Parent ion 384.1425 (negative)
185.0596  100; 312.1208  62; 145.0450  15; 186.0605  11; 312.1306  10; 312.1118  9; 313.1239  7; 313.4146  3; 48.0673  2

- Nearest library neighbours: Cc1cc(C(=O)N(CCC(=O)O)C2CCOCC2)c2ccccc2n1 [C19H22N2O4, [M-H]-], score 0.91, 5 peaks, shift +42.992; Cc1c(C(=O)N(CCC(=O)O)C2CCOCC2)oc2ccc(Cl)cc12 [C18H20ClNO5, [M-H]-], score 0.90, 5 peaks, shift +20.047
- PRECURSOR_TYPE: [M-H]-
- Possible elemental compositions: C17H24F5NOS (-0.3 ppm), C19H22F3NO4 (-0.8 ppm), C17H25ClFN5S (-1.4 ppm), C16H23N3O8 (+3.3 ppm); 93 CHNOPSFCl formulas within 10 ppm
- Formula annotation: C19H22F3NO4
- Assign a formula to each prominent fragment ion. 312.1208 C19H16F2NO-; 145.0450 C10H6F-
- What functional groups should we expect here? carboxylic acid, amide, benzene ring, trifluoromethyl
- Predicted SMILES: O=C(O)CCN(C(=O)C1CC1c1cccc(C(F)(F)F)c1)C1CCOCC1
- Which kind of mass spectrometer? Bruker timsTOF Pro 2
- Energy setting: 40 eV
- Collision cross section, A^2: 201.9
